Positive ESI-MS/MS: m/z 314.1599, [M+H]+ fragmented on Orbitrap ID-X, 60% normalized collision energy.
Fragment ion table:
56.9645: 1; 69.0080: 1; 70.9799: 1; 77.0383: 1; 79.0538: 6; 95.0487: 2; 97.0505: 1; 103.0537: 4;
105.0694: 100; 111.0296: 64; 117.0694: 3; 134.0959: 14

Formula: C16H19N5O2
Smiles: CC(C)n1ncnc1N1C(=O)CN(CCc2ccccc2)C1=O
